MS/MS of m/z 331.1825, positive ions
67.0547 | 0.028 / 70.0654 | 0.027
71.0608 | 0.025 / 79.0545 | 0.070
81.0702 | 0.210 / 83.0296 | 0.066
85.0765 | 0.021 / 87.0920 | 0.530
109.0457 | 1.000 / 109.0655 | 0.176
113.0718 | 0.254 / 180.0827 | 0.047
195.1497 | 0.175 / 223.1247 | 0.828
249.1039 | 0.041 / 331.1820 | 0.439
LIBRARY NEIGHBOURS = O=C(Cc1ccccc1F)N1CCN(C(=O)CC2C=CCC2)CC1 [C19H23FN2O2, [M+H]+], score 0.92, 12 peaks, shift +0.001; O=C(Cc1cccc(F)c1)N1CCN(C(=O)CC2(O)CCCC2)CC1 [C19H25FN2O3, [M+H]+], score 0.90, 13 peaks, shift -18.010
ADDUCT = [M+H-H2O]+
FORMULA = C19H25FN2O3
FRAGMENTS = 223.1247 C12H16FN2O+, 195.1497 C11H19N2O+, 180.0827 C10H11FNO+, 113.0718 C5H9N2O+, 109.0457 C7H6F+, 87.0920 C4H11N2+, 81.0702 C6H9+, 79.0545 C6H7+
DIAGNOSTIC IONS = 109.0457 = fluorobenzyl
SMILES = O=C(Cc1ccc(F)cc1)N1CCN(C(=O)CC2(O)CCCC2)CC1
INSTRUMENT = Bruker timsTOF Pro 2
COLLISION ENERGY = stepped 20/40/60 eV
CCS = 180.8
